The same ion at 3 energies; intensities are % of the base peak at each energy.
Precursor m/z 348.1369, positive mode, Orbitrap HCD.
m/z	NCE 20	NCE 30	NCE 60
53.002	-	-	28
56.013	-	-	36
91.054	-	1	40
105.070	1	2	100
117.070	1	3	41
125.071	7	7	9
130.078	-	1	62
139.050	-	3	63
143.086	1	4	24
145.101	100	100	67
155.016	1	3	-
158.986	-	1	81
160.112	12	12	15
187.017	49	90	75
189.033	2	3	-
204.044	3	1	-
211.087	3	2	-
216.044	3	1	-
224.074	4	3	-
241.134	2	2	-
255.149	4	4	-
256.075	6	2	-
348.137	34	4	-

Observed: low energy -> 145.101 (C11H13+) base peak; high energy -> 105.070 (C8H9+) base peak.
Which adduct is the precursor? [M+H]+. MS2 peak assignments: 187.017 C6H7N2O3S+; 160.112 C11H14N+; 158.986 C4H3N2O3S+; 145.101 C11H13+; 143.086 C11H11+; 130.078 C10H10+; 117.070 C9H9+; 105.070 C8H9+. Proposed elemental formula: C17H21N3O3S. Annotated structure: Cc1cccc(C2CCCN2S(=O)(=O)c2cnn3c2OCCC3)c1.
